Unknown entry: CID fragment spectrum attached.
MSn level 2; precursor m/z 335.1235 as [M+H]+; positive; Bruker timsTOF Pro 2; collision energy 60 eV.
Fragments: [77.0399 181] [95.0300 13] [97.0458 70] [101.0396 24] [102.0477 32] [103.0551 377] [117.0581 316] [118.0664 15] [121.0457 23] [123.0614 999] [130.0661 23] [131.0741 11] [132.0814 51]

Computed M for [M+H]+: 335.1235 - 1.0073 = 334.1162
Filtering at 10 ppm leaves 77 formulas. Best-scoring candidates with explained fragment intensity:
C12H14F4N6O -0.9 ppm, 100%
C15H13F3N6 +2.5 ppm, 100%
C17H19FN2O2S +3.3 ppm, 100%
C17H19FN2O2S and C15H13F3N6 tie on the fragments. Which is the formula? C17H19FN2O2S (+3.3 ppm, RDBE 9).
Fragment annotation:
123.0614 C8H8F+, loss of C9H12N2O2S
97.0458 C6H6F+, loss of C11H14N2O2S
Annotated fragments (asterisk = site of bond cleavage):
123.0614 *Cc1ccc(C)cc1F
97.0458 *c1ccc(*)c(F)c1
The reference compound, Cc1ccc(CS(=O)(=O)NCC2(c3ccccn3)CC2)c(F)c1, has the formula C17H19FN2O2S.
